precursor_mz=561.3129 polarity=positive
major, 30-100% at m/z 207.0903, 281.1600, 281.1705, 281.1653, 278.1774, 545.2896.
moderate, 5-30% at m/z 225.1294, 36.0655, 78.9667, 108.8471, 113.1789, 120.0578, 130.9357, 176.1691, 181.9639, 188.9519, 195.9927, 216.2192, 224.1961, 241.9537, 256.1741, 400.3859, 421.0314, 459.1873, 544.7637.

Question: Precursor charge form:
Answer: [2M+H]+
Question: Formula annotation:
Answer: C13H20N4O3
Question: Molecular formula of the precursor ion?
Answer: C26H41N8O6+
Question: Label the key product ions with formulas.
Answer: 281.1600 C13H21N4O3+
Question: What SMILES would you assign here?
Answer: CC(C)(C)n1cnc(C(=O)NC2(CC(=O)O)CCC2)n1
Question: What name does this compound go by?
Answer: 2-[1-(1-tert-butyl-1H-1,2,4-triazole-3-amido)cyclobutyl]acetic acid
Question: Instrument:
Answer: Bruker timsTOF Pro 2
Question: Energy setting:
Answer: stepped 20/40/60 eV
Question: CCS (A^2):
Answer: 230.6
